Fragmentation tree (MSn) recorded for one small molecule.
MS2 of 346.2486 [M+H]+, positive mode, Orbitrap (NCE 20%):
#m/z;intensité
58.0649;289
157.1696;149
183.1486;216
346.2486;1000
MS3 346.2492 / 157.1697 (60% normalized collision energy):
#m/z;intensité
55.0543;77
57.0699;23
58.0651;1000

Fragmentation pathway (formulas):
C20H32N3O2+, minus C11H11NO2 gives C9H21N2+
1. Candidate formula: C20H31N3O2
2. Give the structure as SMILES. CC1(C)CC(NC(=O)NC2CCCOc3ccccc32)CC(C)(C)N1
